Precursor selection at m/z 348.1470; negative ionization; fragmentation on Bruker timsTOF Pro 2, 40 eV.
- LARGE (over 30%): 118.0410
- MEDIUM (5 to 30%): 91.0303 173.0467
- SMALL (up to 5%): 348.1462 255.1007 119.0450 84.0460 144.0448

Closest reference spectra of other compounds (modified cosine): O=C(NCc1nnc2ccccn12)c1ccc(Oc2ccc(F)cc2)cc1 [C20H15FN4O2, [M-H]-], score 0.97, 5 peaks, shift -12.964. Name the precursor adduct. [M-H]-. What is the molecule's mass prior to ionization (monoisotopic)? 349.1539. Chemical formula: C19H19N5O2. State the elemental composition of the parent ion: C19H18N5O2-. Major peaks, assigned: 173.0467 C8H5N4O-, 118.0410 C6H4N3-. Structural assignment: O=C(NCc1nnc2ccccn12)c1cccc(CN2CCCC2=O)c1.
